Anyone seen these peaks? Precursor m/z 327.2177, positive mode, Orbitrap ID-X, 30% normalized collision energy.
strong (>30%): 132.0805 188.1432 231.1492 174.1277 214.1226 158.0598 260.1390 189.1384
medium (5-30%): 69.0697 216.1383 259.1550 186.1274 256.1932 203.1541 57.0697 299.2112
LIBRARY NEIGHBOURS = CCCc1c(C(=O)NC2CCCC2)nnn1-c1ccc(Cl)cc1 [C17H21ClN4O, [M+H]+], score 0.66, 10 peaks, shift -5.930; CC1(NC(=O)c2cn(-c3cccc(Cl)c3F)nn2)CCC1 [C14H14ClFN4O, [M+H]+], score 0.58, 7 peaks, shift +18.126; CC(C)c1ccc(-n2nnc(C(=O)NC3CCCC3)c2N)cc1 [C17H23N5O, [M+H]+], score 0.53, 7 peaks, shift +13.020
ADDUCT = [M+H]+
FORMULA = C19H26N4O
FRAGMENTS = 259.1550 C14H19N4O+, 69.0697 C5H9+, 57.0697 C4H9+
GROUPS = amide; benzene ring
SMILES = C1(NC(=O)c2nnn(-c3ccc(CCCC)cc3)c2C)CCCC1
